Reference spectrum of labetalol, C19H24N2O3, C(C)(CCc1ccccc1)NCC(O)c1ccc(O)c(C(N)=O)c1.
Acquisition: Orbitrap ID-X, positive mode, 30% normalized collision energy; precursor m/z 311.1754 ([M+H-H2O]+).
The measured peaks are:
+++, >30%: [162.055 91.054]
++, 5-30%: [294.150 190.086 164.070 207.113 179.082]
+, <5%: [311.177]
